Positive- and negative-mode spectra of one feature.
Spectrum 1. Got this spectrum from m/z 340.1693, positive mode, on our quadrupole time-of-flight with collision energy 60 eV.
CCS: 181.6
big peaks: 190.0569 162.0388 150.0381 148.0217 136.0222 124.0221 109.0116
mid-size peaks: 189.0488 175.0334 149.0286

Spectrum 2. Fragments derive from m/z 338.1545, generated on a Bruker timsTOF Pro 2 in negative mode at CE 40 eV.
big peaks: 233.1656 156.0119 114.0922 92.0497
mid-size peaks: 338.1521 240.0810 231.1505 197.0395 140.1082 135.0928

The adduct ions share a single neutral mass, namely 339.1620 from 340.1693 as [M+H]+, 339.1618 from 338.1545 as [M-H]-.
{"formula": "C16H25N3O3S", "fragments": "from the [M-H]- precursor, 233.1656 C14H21N2O-, 231.1505 C14H19N2O-, 156.0119 C6H6NO2S-, 114.0922 C6H12NO-, 92.0497 C6H6N-", "smiles": "c1(N2CCN(C(=O)C(CC)CC)CC2)ccccc1S(N)(=O)=O"}
